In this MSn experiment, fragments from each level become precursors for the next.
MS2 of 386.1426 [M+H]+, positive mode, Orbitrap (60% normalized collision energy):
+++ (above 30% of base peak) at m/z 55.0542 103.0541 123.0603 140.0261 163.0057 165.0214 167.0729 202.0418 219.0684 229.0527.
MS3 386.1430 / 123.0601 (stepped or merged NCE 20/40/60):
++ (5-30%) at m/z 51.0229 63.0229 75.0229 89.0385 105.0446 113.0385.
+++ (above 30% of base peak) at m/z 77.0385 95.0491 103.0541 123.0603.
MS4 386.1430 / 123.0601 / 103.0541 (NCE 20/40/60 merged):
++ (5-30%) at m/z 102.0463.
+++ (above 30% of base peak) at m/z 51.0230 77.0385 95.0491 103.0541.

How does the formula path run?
C21H22ClFN3O+, minus C13H14ClN3O gives C8H8F+, minus FH gives C8H7+
Neutral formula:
C21H21ClFN3O
2D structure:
N#Cc1cc(Cl)ccc1N1CCC(C(=O)NCCc2ccccc2F)CC1
